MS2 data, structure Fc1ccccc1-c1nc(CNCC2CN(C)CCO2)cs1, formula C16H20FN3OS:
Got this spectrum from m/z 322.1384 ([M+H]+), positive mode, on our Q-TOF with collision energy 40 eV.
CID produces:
70.9957;0.09, 88.0761;0.02 = C4H10NO+, 100.0761;0.03 = C5H10NO+, 114.0921;0.04 = C6H12NO+, 122.0408;0.11, 165.0180;0.03, 192.0284;1.00 = C10H7FNS+
Collision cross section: 167.6
